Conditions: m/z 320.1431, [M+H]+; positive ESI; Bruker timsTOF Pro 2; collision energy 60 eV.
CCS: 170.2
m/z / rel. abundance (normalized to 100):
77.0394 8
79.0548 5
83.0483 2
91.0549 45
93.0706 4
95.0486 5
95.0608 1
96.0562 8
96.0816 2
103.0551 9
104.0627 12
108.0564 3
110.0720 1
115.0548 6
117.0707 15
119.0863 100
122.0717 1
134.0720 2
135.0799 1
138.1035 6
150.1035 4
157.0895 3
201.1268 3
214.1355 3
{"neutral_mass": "319.1354", "precursor_ion": "C16H22N3O2S+", "fragments": "119.0863 C9H11+; 117.0707 C9H9+; 91.0549 C7H7+", "formula": "C16H21N3O2S", "name": "3-[(3,4-dimethylphenyl)methanesulfonyl]-5H,6H,7H,8H,9H-[1,2,4]triazolo[4,3-a]azepine", "smiles": "Cc1ccc(CS(=O)(=O)c2nnc3n2CCCCC3)cc1C"}
